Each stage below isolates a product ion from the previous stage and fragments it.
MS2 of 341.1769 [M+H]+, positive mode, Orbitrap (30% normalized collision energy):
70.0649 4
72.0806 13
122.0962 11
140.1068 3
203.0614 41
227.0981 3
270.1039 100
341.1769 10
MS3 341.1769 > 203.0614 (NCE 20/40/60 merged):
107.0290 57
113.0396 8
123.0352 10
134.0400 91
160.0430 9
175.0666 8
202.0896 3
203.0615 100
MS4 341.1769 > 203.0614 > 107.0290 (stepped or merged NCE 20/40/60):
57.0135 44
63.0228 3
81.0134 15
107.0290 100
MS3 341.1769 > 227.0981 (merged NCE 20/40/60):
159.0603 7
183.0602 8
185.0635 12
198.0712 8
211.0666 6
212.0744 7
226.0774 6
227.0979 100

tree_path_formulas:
C19H22FN4O+ -(C8H14N2)-> C11H8FN2O+
formula: C19H21FN4O
smiles: c1(F)ccc(-c2cc(C(=O)NCC#CCN3CCCC3)n(C)n2)cc1
